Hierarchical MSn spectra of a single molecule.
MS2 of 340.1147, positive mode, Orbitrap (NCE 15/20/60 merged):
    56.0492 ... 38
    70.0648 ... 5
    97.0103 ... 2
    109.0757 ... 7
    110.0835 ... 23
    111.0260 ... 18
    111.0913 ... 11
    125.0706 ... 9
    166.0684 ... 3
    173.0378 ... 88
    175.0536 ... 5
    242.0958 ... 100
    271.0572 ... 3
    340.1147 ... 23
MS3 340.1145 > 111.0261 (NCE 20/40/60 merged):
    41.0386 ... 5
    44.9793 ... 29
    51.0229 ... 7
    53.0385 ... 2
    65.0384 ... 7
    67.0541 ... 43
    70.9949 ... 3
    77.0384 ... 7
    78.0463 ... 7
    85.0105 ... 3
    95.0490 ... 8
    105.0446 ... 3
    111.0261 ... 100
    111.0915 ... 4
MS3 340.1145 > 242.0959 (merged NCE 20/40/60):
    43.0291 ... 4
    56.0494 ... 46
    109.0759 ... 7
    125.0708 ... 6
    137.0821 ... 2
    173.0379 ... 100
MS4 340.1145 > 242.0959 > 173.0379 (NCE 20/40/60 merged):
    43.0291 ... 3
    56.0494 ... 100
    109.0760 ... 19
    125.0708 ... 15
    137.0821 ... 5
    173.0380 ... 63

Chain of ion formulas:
C15H22N3O2S2+ -(C9H15N3O2S)-> C6H7S+
C15H22N3O2S2+ -(C5H6S)-> C10H16N3O2S+ -(C4H7N)-> C6H9N2O2S+
{"adduct": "[M+H]+", "formula": "C15H21N3O2S2", "smiles": "Cc1nn(C)c(C)c1S(=O)(=O)N(CCc1cccs1)C1CC1"}
